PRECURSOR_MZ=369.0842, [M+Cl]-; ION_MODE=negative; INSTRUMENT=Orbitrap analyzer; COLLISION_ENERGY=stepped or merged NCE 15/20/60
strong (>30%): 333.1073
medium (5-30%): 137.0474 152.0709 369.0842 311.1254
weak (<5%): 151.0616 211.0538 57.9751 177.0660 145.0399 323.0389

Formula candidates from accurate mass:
C17H19FN2O2S (-1.0 ppm), C11H19ClN6O4 (-2.5 ppm), C11H22Cl2F2N4O (+2.8 ppm), C10H19FN8S2 (-3.0 ppm), C14H20F2N2O3S (-4.4 ppm); 35 CHNOPSFCl formulas within 5 ppm
Top-ranked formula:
C17H19FN2O2S
PRECURSOR_FORMULA:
C17H19ClFN2O2S-
Functional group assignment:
methoxy, aniline nitrogen, benzene ring, aryl fluoride
Which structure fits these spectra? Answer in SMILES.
c1(CCNC(=S)Nc2cc(OC)cc(OC)c2)ccc(F)cc1
Best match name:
1-(3,5-dimethoxyphenyl)-3-[2-(4-fluorophenyl)ethyl]thiourea
